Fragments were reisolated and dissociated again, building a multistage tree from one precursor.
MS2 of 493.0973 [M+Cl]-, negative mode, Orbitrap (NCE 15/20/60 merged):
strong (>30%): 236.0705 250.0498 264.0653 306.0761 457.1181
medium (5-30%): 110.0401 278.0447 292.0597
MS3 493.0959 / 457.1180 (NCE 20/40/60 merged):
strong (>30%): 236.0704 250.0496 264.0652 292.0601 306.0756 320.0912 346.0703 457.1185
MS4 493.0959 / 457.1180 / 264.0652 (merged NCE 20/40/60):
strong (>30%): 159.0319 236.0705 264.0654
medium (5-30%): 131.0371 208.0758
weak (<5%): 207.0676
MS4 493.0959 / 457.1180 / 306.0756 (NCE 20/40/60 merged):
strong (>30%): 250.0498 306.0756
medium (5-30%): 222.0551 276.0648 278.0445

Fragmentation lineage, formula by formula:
C26H19ClFN2O5-, minus ClH gives C26H18FN2O5-, minus C10H8FNO2 gives C16H10NO3-
C26H19ClFN2O5-, minus ClH gives C26H18FN2O5-, minus C8H6FNO gives C18H12NO4-
1. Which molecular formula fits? C26H19FN2O5
2. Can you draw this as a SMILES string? O=C(Cn1cc(C(=O)c2ccccc2)c(=O)c2cc3c(cc21)OCCO3)Nc1ccc(F)cc1
